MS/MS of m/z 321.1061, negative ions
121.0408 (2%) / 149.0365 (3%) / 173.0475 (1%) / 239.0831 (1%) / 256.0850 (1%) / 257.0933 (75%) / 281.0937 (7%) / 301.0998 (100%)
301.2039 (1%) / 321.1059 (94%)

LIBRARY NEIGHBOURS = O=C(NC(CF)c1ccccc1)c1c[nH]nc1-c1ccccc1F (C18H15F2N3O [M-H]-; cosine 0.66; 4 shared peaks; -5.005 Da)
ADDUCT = [M-H]-
CANDIDATE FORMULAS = C11H14N8O4 (-1.3 ppm), C16H16F2N2O3 (+1.5 ppm), C16H16F6 (-7.0 ppm); 61 CHNOPSFCl formulas within 10 ppm
FORMULA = C16H16F2N2O3
NEUTRAL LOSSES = FH (hydrogen fluoride) to 301.0998
SMILES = Cc1ccc(C(=O)NCc2cccc(OCC(F)F)n2)cc1O
INSTRUMENT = Bruker timsTOF Pro 2
COLLISION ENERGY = 20 eV
CCS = 175.4
